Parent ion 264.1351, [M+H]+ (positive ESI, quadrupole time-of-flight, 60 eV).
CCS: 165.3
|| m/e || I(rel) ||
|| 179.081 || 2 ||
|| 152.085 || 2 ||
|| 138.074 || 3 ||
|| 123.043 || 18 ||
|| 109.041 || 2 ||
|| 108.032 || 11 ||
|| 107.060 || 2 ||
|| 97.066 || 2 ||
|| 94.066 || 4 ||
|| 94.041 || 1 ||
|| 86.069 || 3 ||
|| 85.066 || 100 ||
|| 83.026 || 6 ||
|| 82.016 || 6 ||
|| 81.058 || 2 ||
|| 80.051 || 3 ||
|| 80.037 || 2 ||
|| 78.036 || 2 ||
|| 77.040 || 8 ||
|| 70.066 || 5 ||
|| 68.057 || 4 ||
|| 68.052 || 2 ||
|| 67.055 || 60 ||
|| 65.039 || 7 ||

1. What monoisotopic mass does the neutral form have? 263.1270
2. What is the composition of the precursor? C13H18N3O3+
3. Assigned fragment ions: 108.032 C5H4N2O+; 94.066 C6H8N+; 85.066 C5H9O+; 83.026 C3H3N2O+; 82.016 C3H2N2O+; 70.066 C4H8N+; 67.055 C5H7+; 65.039 C5H5+
4. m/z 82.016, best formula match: C3H2N2O+
5. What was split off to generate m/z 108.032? C8H14NO2
6. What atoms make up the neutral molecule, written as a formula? C13H17N3O3
7. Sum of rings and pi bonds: 7
8. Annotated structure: CCCc1nc(-c2noc(C3CCCCO3)n2)co1
